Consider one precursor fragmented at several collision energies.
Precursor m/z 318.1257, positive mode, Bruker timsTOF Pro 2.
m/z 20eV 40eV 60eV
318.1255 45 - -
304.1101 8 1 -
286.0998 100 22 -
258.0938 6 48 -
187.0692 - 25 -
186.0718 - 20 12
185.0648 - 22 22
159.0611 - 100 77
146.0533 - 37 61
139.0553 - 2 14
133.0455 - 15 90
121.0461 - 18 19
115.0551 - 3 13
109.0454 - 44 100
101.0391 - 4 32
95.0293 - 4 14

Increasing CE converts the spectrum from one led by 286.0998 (C15H13FN3O2+) to one led by 109.0454 (C7H6F+).
- PRECURSOR_TYPE: [M+H]+
- Which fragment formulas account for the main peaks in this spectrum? 286.0998 C15H13FN3O2+, 146.0533 C10H7F+, 139.0553 C8H8FO+, 133.0455 C9H6F+, 121.0461 C8H6F+, 109.0454 C7H6F+, 101.0391 C8H5+, 95.0293 C6H4F+
- Top-ranked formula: C16H16FN3O3
- Which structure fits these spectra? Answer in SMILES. COC(=O)c1ccc(N2CCOC(c3ccc(F)cc3)C2)nn1
